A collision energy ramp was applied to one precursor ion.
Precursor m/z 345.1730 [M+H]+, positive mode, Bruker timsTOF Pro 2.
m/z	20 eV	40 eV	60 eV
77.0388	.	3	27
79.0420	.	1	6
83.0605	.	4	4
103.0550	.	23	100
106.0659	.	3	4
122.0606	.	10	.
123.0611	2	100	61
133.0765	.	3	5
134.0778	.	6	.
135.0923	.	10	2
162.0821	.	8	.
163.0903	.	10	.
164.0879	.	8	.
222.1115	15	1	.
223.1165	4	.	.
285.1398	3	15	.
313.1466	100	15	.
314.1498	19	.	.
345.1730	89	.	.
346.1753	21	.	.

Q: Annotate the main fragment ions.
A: 313.1466 C17H18FN4O+; 222.1115 C10H14N4O2+; 123.0611 C8H8F+; 77.0388 C6H5+
Q: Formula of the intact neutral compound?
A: C18H21FN4O2
Q: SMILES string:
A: COC(=O)c1ccc(N2CCN(C(C)c3cccc(F)c3)CC2)nn1
